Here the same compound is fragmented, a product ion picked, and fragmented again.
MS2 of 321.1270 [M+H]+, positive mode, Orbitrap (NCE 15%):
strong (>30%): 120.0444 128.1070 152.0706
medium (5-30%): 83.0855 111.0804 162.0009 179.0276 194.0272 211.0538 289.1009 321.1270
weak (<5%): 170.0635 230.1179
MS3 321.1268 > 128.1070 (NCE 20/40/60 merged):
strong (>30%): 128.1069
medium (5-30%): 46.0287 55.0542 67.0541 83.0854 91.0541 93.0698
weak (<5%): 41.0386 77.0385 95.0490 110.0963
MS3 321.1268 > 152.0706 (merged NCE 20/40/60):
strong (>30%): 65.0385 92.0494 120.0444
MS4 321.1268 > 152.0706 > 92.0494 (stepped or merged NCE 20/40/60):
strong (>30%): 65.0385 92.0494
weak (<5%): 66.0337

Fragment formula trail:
C16H21N2O3S+ -(C9H7NO2S)-> C7H14NO+
C16H21N2O3S+ -(C8H11NOS)-> C8H10NO2+ -(C2H4O2)-> C6H6N+
Neutral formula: C16H20N2O3S
Structure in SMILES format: COC(=O)c1ccccc1NC(=S)NC(=O)C1CCCCC1
